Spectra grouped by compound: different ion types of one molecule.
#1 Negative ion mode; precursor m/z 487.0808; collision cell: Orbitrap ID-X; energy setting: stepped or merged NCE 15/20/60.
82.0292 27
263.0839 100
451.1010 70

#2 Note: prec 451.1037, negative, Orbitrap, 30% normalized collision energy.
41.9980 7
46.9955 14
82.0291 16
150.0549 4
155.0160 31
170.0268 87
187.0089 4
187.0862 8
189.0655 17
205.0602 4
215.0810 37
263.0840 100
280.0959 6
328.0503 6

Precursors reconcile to 452.1114 from 487.0808 as [M+Cl]-, 452.1110 from 451.1037 as [M-H]-.
1. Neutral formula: C20H25ClN4O2S2
2. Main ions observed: from the [M-H]- precursor, 46.9955 CH3S-, 41.9980 CNO-
3. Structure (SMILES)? Cc1ccc(NC(=O)C(CCSC)NC(=O)c2nc(SCCC)ncc2Cl)cc1
